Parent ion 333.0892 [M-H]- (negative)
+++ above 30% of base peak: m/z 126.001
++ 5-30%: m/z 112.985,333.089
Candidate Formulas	C14H17F3N2O2S (+0.6 ppm), C8H17ClF2N6O4 (-0.9 ppm), C11H16ClFN6O3 (+2.5 ppm); 45 CHNOPSFCl formulas within 5 ppm
Formula	C14H17F3N2O2S
Fragments	126.001 C5H4NOS-
Groups	amide; thiophene; trifluoromethyl
Smiles	NC(=O)c1ccc(C(=O)NCC2CCC(C(F)(F)F)CC2)s1
Instrument	Orbitrap ID-X
Collision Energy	NCE 20%
